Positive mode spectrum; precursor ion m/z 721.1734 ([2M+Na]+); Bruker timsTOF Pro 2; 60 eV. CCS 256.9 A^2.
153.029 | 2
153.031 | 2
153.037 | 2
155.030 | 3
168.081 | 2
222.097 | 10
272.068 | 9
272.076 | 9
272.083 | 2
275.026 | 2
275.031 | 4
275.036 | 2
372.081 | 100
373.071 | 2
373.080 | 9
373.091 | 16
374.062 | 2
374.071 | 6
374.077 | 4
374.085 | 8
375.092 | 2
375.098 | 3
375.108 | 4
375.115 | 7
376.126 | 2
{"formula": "C16H19N3O2S2", "smiles": "c1cnc(NC(=O)C2CCCN2C(=O)c2cc(C)c(CC)s2)s1"}
